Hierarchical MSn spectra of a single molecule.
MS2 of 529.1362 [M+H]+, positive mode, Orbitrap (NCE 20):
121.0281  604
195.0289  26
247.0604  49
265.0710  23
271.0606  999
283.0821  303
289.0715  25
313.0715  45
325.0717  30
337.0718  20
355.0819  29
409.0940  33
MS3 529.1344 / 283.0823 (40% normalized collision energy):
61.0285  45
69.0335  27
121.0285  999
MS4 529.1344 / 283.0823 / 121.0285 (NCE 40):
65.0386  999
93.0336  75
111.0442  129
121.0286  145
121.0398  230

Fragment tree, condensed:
C26H25O12+, minus C13H10O5 gives C13H15O7+, minus C6H10O5 gives C7H5O2+
Q: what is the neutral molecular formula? C26H24O12. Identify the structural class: Organic oxygen compounds > Organooxygen compounds > Carbohydrates and carbohydrate conjugates. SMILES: O=C(OC1C(c2c(O)cc(O)c(C(=O)c3ccc(O)cc3)c2O)OC(CO)C(O)C1O)c1ccc(O)cc1. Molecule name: 3-[2-O-(4-Hydroxybenzoyl)-beta-D-glucopyranosyl]-2,4,4',6-tetrahydroxybenzophenone.
